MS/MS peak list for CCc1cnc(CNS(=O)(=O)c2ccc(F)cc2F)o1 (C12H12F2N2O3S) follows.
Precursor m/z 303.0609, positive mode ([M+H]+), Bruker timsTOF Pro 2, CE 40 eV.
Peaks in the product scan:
> "67.0416","6" (C4H5N+)
> "68.0493","4" (C4H6N+)
> "80.0494","6" (C5H6N+)
> "82.0649","15" (C5H8N+)
> "83.0491","4"
> "110.0602","100" (C6H8NO+)
> "113.0190","2" (C6H3F2+)
> "129.0145","3"
> "176.9815","3" (C6H3F2O2S+)
Collision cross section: 162.5
